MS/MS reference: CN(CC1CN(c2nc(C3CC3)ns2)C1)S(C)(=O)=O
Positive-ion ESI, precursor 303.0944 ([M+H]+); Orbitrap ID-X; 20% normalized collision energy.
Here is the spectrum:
<mz>122.0270 154.0433 180.0591 303.0946</mz>
<int>5 17 14 100</int>
